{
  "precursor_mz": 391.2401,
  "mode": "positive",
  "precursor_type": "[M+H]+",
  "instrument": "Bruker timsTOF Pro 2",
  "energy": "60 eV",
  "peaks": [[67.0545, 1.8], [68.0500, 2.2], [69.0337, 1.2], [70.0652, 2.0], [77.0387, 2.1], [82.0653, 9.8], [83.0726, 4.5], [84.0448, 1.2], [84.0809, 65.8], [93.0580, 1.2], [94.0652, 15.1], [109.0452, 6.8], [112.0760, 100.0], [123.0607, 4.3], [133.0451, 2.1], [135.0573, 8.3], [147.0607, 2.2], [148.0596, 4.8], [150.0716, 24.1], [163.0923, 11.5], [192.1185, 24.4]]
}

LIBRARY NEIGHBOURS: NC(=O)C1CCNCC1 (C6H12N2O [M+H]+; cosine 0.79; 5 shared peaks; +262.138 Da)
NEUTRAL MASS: 390.2319
FORMULA: C22H31FN2O3
FRAGMENTS: 192.1185 C12H15FN+, 150.0716 C9H9FN+, 112.0760 C6H10NO+, 94.0652 C6H8N+, 84.0809 C5H10N+
SMILES: CC(C)C(=O)N1CCC(C(=O)N2CCC(O)(Cc3cccc(F)c3)CC2)CC1
